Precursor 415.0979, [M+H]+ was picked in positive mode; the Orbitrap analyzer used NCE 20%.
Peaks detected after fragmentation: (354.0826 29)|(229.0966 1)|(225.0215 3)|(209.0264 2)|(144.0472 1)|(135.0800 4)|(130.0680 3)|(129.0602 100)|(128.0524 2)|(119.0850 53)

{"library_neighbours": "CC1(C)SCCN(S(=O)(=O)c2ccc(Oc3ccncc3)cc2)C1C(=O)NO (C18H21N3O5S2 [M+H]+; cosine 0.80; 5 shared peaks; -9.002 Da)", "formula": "C17H22N2O6S2", "groups": "amide, alcohol, sulfonamide, thioether, benzene ring, alkyne", "name": "Apratastat", "smiles": "CC1(C)SCCN(S(=O)(=O)c2ccc(OCC#CCO)cc2)C1C(=O)NO"}
